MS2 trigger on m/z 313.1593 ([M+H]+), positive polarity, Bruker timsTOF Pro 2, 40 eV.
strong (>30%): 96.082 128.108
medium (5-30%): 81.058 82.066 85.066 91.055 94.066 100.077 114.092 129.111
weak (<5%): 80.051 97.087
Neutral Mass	312.1508
Precursor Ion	C15H25N2O3S+
Fragments	128.108 C7H14NO+; 114.092 C6H12NO+; 100.077 C5H10NO+; 96.082 C6H10N+; 94.066 C6H8N+; 85.066 C5H9O+; 82.066 C5H8N+; 81.058 C5H7N+
Formula	C15H24N2O3S
Smiles	N(C)(CC1CC(OC)CN1C)S(=O)(=O)c1cccc(C)c1
